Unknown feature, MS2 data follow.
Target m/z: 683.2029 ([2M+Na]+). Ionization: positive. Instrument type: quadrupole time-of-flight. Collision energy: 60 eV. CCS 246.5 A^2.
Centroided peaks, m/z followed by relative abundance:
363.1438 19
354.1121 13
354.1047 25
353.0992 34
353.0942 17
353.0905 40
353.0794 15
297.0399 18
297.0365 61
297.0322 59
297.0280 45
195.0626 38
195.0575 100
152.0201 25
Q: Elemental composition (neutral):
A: C14H22N2O3S2
Q: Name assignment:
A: N-tert-butyl-4-cyclopropyl-N-(2-methanesulfonylethyl)-1,3-thiazole-5-carboxamide
Q: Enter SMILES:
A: CC(C)(C)N(CCS(C)(=O)=O)C(=O)c1scnc1C1CC1
